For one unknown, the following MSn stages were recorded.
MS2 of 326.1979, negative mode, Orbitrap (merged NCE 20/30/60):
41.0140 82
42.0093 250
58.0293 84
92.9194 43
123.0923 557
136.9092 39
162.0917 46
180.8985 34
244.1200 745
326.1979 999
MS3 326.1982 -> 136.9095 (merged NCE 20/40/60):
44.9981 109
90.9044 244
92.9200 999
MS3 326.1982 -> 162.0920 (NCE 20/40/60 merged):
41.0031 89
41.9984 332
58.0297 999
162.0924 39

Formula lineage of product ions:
C18H24N5O- -(C8H12N4)-> C10H12NO-
{"adduct": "[M-H]-", "formula": "C18H25N5O", "smiles": "O=C(CCCc1ccccc1)NCc1nnnn1C1CCCCC1"}
